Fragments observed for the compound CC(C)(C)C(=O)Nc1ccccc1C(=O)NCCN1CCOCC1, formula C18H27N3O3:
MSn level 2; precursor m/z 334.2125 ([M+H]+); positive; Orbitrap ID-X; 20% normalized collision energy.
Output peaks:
57.0698 26
114.0912 148
131.1177 449
204.1019 629
247.1441 146
334.2122 999
